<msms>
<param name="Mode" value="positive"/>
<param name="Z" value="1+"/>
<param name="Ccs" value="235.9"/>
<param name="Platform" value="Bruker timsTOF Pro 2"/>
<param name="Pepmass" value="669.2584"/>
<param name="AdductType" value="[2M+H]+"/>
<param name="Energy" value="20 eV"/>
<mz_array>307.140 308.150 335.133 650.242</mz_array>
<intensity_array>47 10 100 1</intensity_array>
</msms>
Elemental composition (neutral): C16H16F2N4O2. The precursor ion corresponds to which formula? C32H33F4N8O4+.
